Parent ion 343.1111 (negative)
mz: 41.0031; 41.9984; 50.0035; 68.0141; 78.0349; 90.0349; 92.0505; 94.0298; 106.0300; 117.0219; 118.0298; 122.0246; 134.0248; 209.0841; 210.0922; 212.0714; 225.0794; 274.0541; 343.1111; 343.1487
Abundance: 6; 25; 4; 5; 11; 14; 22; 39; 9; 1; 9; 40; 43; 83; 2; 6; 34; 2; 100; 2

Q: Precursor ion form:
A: [M-H]-
Q: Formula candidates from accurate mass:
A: C19H13FN6 (-0.6 ppm), C16H22F2N2S2 (-2.5 ppm), C18H20N2O3S (-3.2 ppm); 39 CHNOPSFCl formulas within 5 ppm
Q: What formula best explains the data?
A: C18H20N2O3S
Q: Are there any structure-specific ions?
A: 41.9984 = cyanate
Q: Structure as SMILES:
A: Cc1cccc(C(=O)Nc2ccc(S(=O)(=O)N3CCCC3)cc2)c1
Q: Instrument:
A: Orbitrap ID-X, MSn scans merged into one pseudo-MS2
Q: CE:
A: merged NCE 20/40/45/60
